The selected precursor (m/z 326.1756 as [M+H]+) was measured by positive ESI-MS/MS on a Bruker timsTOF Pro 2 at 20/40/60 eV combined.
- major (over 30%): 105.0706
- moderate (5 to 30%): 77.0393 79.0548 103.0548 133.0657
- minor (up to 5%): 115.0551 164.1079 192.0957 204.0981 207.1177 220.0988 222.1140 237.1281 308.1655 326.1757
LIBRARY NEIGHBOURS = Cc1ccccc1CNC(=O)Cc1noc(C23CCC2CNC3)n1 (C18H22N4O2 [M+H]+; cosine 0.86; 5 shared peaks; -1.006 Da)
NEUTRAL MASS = 325.1678
FORMULA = C20H23NO3
FRAGMENTS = 133.0657 C9H9O+, 105.0706 C8H9+, 79.0548 C6H7+
DIAGNOSTIC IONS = 77.0393 = phenyl
SMILES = O1CCc2ccccc2C1C(=O)N(CCO)Cc1ccc(C)cc1
